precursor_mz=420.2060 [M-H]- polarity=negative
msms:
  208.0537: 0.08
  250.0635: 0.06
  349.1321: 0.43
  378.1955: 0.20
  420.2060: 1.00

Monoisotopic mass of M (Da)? 421.2148. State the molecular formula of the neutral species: C20H31N5O3S. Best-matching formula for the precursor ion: C20H30N5O3S-. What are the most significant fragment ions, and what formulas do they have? 378.1955 C18H28N5O2S-. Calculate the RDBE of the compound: 8. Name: N-BUTYL-1-[4-ACETAMIDO-5-(PYRROLIDINE-1-CARBONYL)-1,3-THIAZOL-2-YL]PIPERIDINE-4-CARBOXAMIDE. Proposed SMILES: CCCCNC(=O)C1CCN(c2nc(NC(C)=O)c(C(=O)N3CCCC3)s2)CC1. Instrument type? Orbitrap ID-X. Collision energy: NCE 20%.
